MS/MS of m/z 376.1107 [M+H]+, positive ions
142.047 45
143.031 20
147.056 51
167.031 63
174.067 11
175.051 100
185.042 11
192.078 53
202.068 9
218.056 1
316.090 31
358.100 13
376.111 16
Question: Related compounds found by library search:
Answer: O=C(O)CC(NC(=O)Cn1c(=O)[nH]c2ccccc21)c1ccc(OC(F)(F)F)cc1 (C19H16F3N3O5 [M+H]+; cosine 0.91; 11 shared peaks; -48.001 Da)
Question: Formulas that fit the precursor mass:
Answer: C18H15F2N3O4 (+1.0 ppm), C13H16ClF2N7O2 (+3.2 ppm), C15H23Cl2N5S (-4.5 ppm), C15H19ClFN3O5 (+9.9 ppm); 123 CHNOPSFCl formulas within 10 ppm
Question: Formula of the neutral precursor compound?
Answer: C18H15F2N3O4
Question: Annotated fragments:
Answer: 316.090 C16H12F2N3O2+, 167.031 C9H5F2O+, 142.047 C7H6F2N+
Question: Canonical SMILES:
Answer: O=C(O)CC(NC(=O)Cn1c(=O)[nH]c2ccccc21)c1ccc(F)cc1F
Question: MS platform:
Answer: Bruker timsTOF Pro 2
Question: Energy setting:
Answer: 20 eV
Question: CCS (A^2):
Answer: 185.7
